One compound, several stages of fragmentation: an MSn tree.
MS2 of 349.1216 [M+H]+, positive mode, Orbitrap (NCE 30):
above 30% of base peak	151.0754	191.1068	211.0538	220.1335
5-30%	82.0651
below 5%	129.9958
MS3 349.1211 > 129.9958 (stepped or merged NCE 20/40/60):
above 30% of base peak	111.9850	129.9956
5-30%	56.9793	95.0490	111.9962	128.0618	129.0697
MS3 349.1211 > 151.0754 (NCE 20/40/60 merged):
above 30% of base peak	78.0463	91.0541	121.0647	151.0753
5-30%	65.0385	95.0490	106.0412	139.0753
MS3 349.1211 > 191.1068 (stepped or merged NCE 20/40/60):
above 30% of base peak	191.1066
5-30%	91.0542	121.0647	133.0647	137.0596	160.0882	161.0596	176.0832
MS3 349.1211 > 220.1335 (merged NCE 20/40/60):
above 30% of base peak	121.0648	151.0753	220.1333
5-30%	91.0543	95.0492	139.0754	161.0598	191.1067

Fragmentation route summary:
C17H21N2O4S+ -(C13H17NO2)-> C4H4NO2S+
C17H21N2O4S+ -(C8H10N2O2S)-> C9H11O2+
C17H21N2O4S+ -(C5H6N2O2S)-> C12H15O2+
C17H21N2O4S+ -(C4H3NO2S)-> C13H18NO2+
- Which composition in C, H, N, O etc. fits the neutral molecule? C17H20N2O4S
- Structure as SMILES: COc1ccc(C2CCCN2Cc2nc(C(=O)O)cs2)c(OC)c1
- Any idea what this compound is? 2-{[2-(2,4-dimethoxyphenyl)pyrrolidin-1-yl]methyl}-1,3-thiazole-4-carboxylic acid
